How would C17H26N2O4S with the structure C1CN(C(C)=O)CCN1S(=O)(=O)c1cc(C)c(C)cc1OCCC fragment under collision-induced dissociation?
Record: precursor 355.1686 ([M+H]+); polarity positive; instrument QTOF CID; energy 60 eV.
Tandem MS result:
{"masses": [77.0388,79.0543,85.0763,87.0918,91.0545,92.0623,93.0697,97.0107,105.0700,107.0497,109.0650,121.0650,122.0729,123.0267,123.0807,125.0424,137.0605,141.0376,165.0380,169.0322], "heights": [42,32,14,34,100,62,31,8,9,13,13,8,9,17,7,24,7,45,15,12], "ion": ["C6H5+","","C4H9N2+","C4H11N2+","C7H7+","C7H8+","C7H9+","","C8H9+","","","C8H9O+","C8H10O+","C7H7S+","C8H11O+","C7H9S+","","C7H9OS+","C9H9OS+","C8H9O2S+"]}
CCS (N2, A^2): 185.3
